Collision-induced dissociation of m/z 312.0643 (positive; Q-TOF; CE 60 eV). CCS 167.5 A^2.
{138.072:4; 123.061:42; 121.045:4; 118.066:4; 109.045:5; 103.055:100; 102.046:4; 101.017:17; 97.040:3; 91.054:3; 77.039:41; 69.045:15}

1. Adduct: [M+H]+
2. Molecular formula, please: C13H14FN3OS2
3. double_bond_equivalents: 8
4. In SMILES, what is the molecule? Cc1nnc(SCC(=O)NCCc2ccccc2F)s1
